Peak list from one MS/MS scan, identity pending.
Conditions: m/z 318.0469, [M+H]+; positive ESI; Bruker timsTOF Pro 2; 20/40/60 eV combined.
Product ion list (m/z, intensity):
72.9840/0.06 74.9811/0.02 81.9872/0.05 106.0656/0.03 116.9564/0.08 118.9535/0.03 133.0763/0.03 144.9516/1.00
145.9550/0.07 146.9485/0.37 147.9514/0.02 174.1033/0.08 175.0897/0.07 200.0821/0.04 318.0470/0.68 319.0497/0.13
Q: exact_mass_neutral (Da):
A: 317.0390
Q: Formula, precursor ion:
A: C15H13ClN3OS+
Q: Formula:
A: C15H12ClN3OS
Q: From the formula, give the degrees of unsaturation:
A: 11
Q: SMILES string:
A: Cc1cc(NC(=O)c2sccc2Cl)n(-c2ccccc2)n1
